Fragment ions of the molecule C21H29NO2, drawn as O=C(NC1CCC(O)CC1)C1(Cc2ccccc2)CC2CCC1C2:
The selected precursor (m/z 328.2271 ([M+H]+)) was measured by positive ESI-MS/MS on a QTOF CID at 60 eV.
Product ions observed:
Strong [above 30% of base peak]: [117.0704 [C9H9+], 110.0606 [C6H8NO+], 91.0545 [C7H7+], 81.0701 [C6H9+], 79.0543 [C6H7+]]
Medium [5-30%]: [143.0862, 139.0994 [C8H13NO+], 129.0700 [C10H9+], 128.0623 [C10H8+], 115.0546 [C9H7+], 77.0387 [C6H5+], 67.0545 [C5H7+]]
Collision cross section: 179.3
